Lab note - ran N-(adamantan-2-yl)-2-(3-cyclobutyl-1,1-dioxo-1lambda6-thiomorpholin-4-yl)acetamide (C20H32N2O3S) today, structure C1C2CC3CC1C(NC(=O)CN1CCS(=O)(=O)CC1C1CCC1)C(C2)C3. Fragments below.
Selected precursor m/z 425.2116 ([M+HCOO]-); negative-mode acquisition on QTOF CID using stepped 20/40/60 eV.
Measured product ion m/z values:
379.206[999] <C20H31N2O3S->
425.212[948]
207.150[327] <C12H19N2O->
299.143[107] <C14H23N2O3S->
233.166[98] <C14H21N2O->
287.212[82] <C18H27N2O->
219.149[28] <C13H19N2O->
273.198[27] <C17H25N2O->
78.987[24] <CH3O2S->
Ion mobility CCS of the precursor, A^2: 203.9
